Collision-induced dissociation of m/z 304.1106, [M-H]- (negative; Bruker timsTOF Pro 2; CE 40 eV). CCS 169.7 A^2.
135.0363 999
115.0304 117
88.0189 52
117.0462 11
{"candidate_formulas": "C15H16FN3O3 (+1.0 ppm), C12H21Cl2N5 (+1.6 ppm), C9H22Cl2FN5O (-2.2 ppm), C9H17FN7O2P (+4.4 ppm), C13H16ClN7 (+7.6 ppm); 41 CHNOPSFCl formulas within 10 ppm", "formula": "C15H16FN3O3", "fragments": "135.0363 C7H4FN2-; 115.0304 C7H3N2-", "name": "2-(1-{8-fluoroimidazo[1,5-a]pyridine-3-carbonyl}piperidin-4-yl)acetic acid", "smiles": "O=C(O)CC1CCN(C(=O)c2ncc3c(F)cccn23)CC1"}
